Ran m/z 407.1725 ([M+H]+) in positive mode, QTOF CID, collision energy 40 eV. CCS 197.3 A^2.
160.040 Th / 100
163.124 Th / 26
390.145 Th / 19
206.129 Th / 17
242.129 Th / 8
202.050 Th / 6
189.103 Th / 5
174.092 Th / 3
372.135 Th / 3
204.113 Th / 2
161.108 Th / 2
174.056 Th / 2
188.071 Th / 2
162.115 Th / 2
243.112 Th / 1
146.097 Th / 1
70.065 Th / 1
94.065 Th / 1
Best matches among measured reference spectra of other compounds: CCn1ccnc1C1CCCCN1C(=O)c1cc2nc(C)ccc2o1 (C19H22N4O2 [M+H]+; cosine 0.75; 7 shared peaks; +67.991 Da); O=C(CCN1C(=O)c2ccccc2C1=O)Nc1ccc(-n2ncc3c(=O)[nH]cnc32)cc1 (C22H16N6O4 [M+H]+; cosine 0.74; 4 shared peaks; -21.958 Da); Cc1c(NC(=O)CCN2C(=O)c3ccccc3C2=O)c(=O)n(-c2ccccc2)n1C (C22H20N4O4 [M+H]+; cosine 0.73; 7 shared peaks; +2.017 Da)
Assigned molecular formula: C22H22N4O4
From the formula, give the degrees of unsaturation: 14
What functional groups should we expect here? amide; imide; aniline nitrogen; benzene ring; pyrrolidine
Proposed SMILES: C(N)(=O)c1ccc(N2CCCC2)c(NC(=O)CCN2C(=O)c3ccccc3C2=O)c1
Annotated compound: 3-[3-(1,3-dioxo-2,3-dihydro-1H-isoindol-2-yl)propanamido]-4-(pyrrolidin-1-yl)benzamide
